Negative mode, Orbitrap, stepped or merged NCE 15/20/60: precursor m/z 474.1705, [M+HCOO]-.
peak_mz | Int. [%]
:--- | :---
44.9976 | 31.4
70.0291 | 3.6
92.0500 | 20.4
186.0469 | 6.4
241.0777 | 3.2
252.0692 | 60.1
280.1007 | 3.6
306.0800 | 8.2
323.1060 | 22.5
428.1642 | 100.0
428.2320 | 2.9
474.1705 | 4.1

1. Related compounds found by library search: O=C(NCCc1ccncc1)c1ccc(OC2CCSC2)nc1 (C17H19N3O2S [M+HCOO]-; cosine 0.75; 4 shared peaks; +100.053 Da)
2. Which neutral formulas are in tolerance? C17H25ClF5N5 (+1.0 ppm), C20H29FNO6P (+1.5 ppm), C23H20FN7O (+2.2 ppm); 77 CHNOPSFCl formulas within 5 ppm
3. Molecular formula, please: C23H20FN7O
4. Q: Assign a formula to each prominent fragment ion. 428.1642 C23H19FN7O-, 323.1060 C16H12FN6O-, 252.0692 C13H7FN5-
5. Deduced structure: O=C(CCc1nnc2c3cc(-c4ccc(F)cc4)nn3ccn12)NCCc1cccnc1
6. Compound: 3-[9-(4-FLUOROPHENYL)PYRAZOLO[1,5-A][1,2,4]TRIAZOLO[3,4-C]PYRAZIN-3-YL]-N-[2-(3-PYRIDINYL)ETHYL]PROPANAMIDE
